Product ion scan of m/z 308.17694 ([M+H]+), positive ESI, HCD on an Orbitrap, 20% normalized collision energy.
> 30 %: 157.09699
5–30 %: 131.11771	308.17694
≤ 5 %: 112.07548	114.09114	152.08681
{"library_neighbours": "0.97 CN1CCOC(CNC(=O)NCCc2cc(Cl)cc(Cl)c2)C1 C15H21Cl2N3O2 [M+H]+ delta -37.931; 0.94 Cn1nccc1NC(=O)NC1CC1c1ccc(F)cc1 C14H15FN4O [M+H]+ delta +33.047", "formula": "C16H22FN3O2", "precursor_ion": "C16H23FN3O2+", "fragments": "157.09699 C7H13N2O2+; 131.11771 C6H15N2O+; 114.09114 C6H12NO+", "smiles": "CN1CCOC(CNC(=O)NC2CC2c2cccc(F)c2)C1"}
